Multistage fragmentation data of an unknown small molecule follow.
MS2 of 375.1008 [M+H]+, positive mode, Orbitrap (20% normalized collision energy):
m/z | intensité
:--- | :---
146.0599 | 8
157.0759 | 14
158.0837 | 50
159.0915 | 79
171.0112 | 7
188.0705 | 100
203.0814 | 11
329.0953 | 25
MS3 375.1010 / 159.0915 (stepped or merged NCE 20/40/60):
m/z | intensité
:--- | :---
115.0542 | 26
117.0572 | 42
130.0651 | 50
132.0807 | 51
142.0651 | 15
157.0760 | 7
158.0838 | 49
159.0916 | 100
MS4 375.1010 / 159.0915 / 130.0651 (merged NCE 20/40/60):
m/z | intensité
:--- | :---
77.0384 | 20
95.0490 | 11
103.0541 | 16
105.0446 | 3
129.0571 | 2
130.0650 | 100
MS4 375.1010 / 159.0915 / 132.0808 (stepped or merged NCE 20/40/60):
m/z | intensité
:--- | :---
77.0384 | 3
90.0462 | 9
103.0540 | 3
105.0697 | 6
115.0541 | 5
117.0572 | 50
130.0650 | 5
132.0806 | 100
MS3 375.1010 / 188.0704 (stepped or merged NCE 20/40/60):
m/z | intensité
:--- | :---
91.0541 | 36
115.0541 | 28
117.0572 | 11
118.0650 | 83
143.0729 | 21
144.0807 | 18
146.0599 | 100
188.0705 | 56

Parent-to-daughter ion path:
C18H19N2O5S+, minus C8H8O5S gives C10H11N2+, minus CH3N gives C9H8N+
C18H19N2O5S+, minus C8H8O5S gives C10H11N2+, minus CHN gives C9H10N+
C18H19N2O5S+, minus C7H9NO3S gives C11H10NO2+
Q: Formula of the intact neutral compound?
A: C18H18N2O5S
Q: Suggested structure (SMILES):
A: COc1ccc(S(=O)(=O)NC(Cc2c[nH]c3ccccc23)C(=O)O)cc1
